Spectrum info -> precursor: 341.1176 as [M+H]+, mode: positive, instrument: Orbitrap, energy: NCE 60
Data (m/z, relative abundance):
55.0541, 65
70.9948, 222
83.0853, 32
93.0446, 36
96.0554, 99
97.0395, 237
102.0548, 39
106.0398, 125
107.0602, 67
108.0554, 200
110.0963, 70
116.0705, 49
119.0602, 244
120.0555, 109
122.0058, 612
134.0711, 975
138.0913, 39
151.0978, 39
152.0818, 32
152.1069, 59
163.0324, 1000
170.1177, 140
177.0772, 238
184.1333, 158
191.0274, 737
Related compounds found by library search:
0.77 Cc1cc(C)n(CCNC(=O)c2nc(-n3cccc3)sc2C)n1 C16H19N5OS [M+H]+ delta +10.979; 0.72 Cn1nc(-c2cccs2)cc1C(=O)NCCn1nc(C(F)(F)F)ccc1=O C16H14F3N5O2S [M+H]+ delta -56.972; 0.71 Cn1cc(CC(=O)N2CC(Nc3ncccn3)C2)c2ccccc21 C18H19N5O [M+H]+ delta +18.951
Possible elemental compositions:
C16H16N6OS (-0.9 ppm), C12H18F6O4 (-1.8 ppm), C9H19F3N2O8 (+2.9 ppm), C11H20N2O10 (-4.3 ppm); 42 CHNOPSFCl formulas within 5 ppm
Formula:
C16H16N6OS
Contained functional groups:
amide; thiazole; pyrimidine
SMILES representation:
Cc1nc(-n2cccc2)sc1C(=O)N1CC(Nc2ncccn2)C1
